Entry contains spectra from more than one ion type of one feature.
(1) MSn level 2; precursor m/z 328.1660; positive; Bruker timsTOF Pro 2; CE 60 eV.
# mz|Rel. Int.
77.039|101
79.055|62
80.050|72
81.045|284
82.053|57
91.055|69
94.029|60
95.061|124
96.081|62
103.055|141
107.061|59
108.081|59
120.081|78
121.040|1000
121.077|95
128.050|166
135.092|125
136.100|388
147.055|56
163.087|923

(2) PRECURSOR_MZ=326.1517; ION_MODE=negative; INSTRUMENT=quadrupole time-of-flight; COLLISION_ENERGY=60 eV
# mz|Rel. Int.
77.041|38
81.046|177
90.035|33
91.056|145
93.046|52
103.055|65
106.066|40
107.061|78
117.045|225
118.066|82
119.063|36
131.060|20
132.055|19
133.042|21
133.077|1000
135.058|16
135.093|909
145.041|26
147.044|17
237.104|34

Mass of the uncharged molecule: 327.1587 from 328.1660 as [M+H]+; 327.1590 from 326.1517 as [M-H]-.
Q: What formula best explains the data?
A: C18H21N3O3
Q: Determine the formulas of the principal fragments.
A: from the [M+H]+ precursor, 163.087 C9H11N2O+, 136.100 C8H12N2+, 128.050 C9H6N+, 121.040 C6H5N2O+, 81.045 C4H5N2+
Q: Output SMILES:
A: CC1CCn2ncc(C(=O)NC(Cc3ccccc3)C(=O)O)c2C1
